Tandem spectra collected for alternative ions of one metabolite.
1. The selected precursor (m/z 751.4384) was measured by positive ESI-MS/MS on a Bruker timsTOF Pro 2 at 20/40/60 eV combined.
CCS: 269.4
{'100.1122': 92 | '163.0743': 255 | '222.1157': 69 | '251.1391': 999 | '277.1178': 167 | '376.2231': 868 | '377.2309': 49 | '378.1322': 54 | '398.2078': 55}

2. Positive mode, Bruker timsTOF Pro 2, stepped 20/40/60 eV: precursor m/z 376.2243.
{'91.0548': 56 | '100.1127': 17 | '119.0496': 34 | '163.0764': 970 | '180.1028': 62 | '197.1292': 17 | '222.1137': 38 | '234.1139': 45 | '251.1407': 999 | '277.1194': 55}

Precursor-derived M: 375.2156 from 751.4384 as [2M+H]+; 375.2170 from 376.2243 as [M+H]+.
Q: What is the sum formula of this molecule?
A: C20H29N3O4
Q: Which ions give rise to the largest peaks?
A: from the [2M+H]+ precursor, 376.2231 C20H30N3O4+, 277.1178 C14H17N2O4+, 251.1391 C13H19N2O3+, 163.0743 C10H11O2+, 100.1122 C6H14N+
Q: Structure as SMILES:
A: O=C(CCNC(=O)NC1CCCCC1)NCCc1ccc2c(c1)OCCO2
